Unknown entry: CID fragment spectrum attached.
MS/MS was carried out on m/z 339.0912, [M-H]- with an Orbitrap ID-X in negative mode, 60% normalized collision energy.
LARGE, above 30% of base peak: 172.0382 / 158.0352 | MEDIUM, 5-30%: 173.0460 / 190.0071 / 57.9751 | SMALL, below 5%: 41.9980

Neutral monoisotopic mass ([M-H]-): 339.0912 + 1.0073 = 340.0985 Da
Elemental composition C17H16N4O2S (-2.7 ppm, RDBE 12), picked from 45 formulas within 5 ppm.
Product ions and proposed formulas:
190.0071 C8H4N3OS-, loss of C9H11NO
57.9751 CNS-, loss of C16H15N3O2
41.9980 CNO-, loss of C16H15N3OS; cyanate
With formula C17H16N4O2S, the structure that explains the spectrum is c1cc(NC(=S)NC(=O)c2ccc(CC)cc2)cc2[nH]c(=O)[nH]c12.
